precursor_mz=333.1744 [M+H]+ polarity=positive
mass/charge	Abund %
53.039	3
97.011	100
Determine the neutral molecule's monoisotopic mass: 332.1671
Formulas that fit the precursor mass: C17H24N4OS (+0.1 ppm), C13H27ClF2N2O3 (-2.1 ppm), C14H22F6N2 (-4.8 ppm); 19 CHNOPSFCl formulas within 5 ppm
Give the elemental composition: C17H24N4OS
Structural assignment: O=C(NCC1CCN(Cc2cccs2)CC1)c1cc(C)nn1C
Instrument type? Orbitrap ID-X
CE: NCE 60%
